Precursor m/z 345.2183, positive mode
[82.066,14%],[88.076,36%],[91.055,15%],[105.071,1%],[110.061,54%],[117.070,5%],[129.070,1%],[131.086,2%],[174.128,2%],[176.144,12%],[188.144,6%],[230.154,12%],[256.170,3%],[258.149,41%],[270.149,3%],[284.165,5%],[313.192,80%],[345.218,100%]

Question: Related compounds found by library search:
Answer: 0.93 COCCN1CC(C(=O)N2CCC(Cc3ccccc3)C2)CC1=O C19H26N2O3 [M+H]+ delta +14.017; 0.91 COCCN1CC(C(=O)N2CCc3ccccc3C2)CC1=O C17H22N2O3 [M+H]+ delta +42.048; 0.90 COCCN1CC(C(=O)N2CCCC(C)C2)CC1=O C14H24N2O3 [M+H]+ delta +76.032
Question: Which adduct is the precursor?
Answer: [M+H]+
Question: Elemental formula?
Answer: C20H28N2O3
Question: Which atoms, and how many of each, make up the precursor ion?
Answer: C20H29N2O3+
Question: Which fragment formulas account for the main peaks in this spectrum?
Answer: 313.192 C19H25N2O2+; 258.149 C16H20NO2+; 110.061 C6H8NO+; 91.055 C7H7+; 88.076 C4H10NO+
Question: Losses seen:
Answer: CH4O (methanol) to 313.192
Question: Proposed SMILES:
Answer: COCCN1CC(C(=O)N2CCC(Cc3ccccc3)CC2)CC1=O
Question: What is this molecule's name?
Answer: 4-(4-benzylpiperidine-1-carbonyl)-1-(2-methoxyethyl)pyrrolidin-2-one
Question: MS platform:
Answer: Bruker timsTOF Pro 2
Question: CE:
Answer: 20/40/60 eV combined
Question: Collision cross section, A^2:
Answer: 190.4
